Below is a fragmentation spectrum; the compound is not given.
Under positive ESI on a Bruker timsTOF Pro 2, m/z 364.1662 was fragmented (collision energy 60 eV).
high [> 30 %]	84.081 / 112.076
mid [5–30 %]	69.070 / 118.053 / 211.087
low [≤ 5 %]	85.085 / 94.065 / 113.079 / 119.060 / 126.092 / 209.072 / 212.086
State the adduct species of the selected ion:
[M+H]+
Exact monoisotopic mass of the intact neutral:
363.1583
Exercise: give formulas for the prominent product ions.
211.087 C13H11N2O+; 126.092 C7H12NO+; 112.076 C6H10NO+; 84.081 C5H10N+; 69.070 C5H9+
Name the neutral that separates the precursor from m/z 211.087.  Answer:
C8H11NO2
Diagnostic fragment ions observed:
84.081 = tetrahydropyridinium (piperidine type)
Anyone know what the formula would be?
C21H21N3O3
Suggested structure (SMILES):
CC(=O)N1CCCC(C(=O)Nc2ccc(-c3nc4ccccc4o3)cc2)C1
Identity:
1-acetyl-N-[4-(1,3-benzoxazol-2-yl)phenyl]piperidine-3-carboxamide
